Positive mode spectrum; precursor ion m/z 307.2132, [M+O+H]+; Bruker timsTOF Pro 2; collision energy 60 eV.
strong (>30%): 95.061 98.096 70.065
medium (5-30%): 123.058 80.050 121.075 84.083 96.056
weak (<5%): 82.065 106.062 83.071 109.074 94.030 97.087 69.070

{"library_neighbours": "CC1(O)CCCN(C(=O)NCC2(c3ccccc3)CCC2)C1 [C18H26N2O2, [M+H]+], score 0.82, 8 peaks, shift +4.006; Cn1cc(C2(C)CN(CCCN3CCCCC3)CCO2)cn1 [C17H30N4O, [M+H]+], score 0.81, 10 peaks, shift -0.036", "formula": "C16H26N4O", "fragments": "121.075 C7H9N2+, 98.096 C6H12N+, 95.061 C5H7N2+, 80.050 C5H6N+, 70.065 C4H8N+", "diagnostic_ions": "70.065 = pyrrolinium (proline/pyrrolidine immonium)", "name": "2-(1-methyl-1H-pyrazol-4-yl)-1-{3-[(piperidin-1-yl)methyl]pyrrolidin-1-yl}ethan-1-one", "smiles": "Cn1cc(CC(=O)N2CCC(CN3CCCCC3)C2)cn1"}
